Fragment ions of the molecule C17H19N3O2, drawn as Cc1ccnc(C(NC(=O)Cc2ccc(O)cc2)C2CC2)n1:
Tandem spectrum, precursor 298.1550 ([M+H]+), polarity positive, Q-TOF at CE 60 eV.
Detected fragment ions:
77.0385 | 0.12 "C6H5+"
78.0340 | 0.03 "C5H4N+"
80.0496 | 0.04 "C5H6N+"
95.0600 | 0.05 "C5H7N2+"
104.0494 | 0.07 "C7H6N+"
105.0568 | 0.06 "C7H7N+"
107.0493 | 0.28 "C7H7O+"
108.0681 | 0.03 "C6H8N2+"
131.0607 | 0.33 "C8H7N2+"
132.0686 | 1.00 "C8H8N2+"
145.0765 | 0.19 "C9H9N2+"
147.0918 | 0.12 "C9H11N2+"
Collision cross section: 171.9
